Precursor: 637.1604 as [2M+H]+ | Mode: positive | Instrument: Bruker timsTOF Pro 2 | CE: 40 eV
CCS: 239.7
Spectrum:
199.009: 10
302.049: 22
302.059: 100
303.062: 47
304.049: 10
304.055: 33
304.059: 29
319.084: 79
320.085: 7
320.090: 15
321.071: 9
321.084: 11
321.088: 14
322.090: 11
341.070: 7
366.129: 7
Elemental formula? C16H15ClN2O3. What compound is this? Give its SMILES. O=C(Nc1ccc(Cl)c(C(N)=O)c1)c1ccc(C)c(OC)c1. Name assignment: N-(3-carbamoyl-4-chlorophenyl)-3-methoxy-4-methylbenzamide.
